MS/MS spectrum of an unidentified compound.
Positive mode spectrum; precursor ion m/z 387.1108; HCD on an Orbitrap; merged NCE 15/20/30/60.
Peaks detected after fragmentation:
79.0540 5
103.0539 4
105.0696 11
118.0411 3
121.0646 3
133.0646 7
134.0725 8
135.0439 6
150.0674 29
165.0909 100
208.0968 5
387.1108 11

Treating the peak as [M+H]+ leaves a neutral of 387.1108 - 1.0073 = 386.1035 Da.
Taking C20H19ClN2O4 from the 81 candidates at 5 ppm (+0.5 ppm error, RDBE 12).
Going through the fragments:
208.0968 C11H14NO3+, loss of C9H6ClNO
165.0909 C10H13O2+, loss of C10H7ClN2O2
135.0439 C8H7O2+, loss of C12H13ClN2O2
133.0646 C9H9O+, loss of C11H11ClN2O3
105.0696 C8H9+, loss of C12H11ClN2O4
103.0539 C8H7+, loss of C12H13ClN2O4
79.0540 C6H7+, loss of C14H13ClN2O4
The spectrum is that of 5-(2-chlorophenyl)-N-[2-(3,4-dimethoxyphenyl)ethyl]-1,2-oxazole-3-carboxamide, C20H19ClN2O4, SMILES COc1ccc(CCNC(=O)c2cc(-c3ccccc3Cl)on2)cc1OC.
Compound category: Benzene and substituted derivatives
